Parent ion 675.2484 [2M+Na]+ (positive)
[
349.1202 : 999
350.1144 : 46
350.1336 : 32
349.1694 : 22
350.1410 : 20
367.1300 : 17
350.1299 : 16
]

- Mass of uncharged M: 326.1291
- From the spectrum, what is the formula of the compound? C16H15FN6O
- Instrument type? Bruker timsTOF Pro 2
- Which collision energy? 20 eV
- Collision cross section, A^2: 259.4
